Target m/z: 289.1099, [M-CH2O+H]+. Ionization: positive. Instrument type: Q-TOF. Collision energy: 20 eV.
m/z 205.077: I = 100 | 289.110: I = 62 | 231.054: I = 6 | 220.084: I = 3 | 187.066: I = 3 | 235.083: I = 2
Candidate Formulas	C14H23Cl2F3 (+0.9 ppm), C15H15FN4O3 (+1.2 ppm), C12H20Cl2N6 (+1.7 ppm), C18H14N4O2 (+4.8 ppm); 60 CHNOPSFCl formulas within 10 ppm
Formula	C15H15FN4O3
Smiles	COC1CC(c2nc(C)no2)N(c2nc3cc(F)ccc3o2)C1
